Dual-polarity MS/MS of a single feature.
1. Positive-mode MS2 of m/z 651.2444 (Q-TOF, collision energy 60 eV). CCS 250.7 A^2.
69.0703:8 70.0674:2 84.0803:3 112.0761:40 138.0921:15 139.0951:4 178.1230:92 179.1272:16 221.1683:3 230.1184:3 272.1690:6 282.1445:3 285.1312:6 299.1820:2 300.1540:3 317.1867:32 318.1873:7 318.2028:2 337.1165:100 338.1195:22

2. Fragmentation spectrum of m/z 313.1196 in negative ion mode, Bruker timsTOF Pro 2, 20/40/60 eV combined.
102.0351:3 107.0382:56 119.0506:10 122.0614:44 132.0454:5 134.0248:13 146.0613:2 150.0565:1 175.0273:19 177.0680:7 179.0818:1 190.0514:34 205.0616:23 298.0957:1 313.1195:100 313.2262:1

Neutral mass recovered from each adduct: 314.1276 from 651.2444 as [2M+Na]+; 314.1269 from 313.1196 as [M-H]-.
Q: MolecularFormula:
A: C17H18N2O4
Q: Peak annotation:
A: from the [M-H]- precursor, 205.0616 C10H9N2O3-, 190.0514 C10H8NO3-, 175.0273 C9H5NO3-, 122.0614 C7H8NO-, 107.0382 C6H5NO-
Q: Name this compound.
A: N-(3-methoxyphenyl)-2-[(2-methoxyphenyl)formamido]acetamide
Q: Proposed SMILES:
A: COc1cccc(NC(=O)CNC(=O)c2ccccc2OC)c1
